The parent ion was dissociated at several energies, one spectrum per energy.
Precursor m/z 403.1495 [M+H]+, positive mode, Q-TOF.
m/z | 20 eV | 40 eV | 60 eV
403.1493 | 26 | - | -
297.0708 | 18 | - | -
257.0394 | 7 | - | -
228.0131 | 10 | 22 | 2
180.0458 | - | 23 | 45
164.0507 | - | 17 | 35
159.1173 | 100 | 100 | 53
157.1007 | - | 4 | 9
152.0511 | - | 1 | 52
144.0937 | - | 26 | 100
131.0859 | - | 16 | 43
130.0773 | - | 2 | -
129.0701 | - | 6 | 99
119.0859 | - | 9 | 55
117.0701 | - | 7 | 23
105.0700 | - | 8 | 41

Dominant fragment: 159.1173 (C12H15+) at low energy, 144.0937 (C11H12+) at high energy.
Formula	C21H23FN2O3S
Smiles	Cc1cccc(C2CCCN2S(=O)(=O)c2cc3c(cc2F)NC(=O)CC3)c1C
